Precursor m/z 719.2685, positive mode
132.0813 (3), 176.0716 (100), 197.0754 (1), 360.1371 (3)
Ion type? [2M+H]+. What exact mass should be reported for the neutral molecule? 359.1304. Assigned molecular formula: C18H21N3O3S. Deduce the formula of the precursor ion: C36H43N6O6S2+. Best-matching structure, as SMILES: C1(=O)OCCN1c1ccc(CNC(=O)c2csc(CC(C)C)n2)cc1. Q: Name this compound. 2-(2-methylpropyl)-N-{[4-(2-oxo-1,3-oxazolidin-3-yl)phenyl]methyl}-1,3-thiazole-4-carboxamide. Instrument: Bruker timsTOF Pro 2. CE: 40 eV. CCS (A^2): 253.0.
